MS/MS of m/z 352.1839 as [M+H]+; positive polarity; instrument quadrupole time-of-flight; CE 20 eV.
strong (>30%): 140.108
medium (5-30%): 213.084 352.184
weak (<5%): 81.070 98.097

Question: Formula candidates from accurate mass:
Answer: C18H23F2N3O2 (+2.2 ppm), C11H26N7O4P (-5.0 ppm), C12H26ClN7O3 (-5.5 ppm), C14H30N3O3PS (+5.9 ppm), C17H31ClFNOS (-9.3 ppm); 42 CHNOPSFCl formulas within 10 ppm
Question: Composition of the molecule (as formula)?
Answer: C18H23F2N3O2
Question: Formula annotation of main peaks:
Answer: 213.084 C10H11F2N2O+, 140.108 C8H14NO+, 98.097 C6H12N+, 81.070 C6H9+
Question: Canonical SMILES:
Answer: CC(=O)NC1CCC(NC2CC(=O)N(c3c(F)cccc3F)C2)CC1
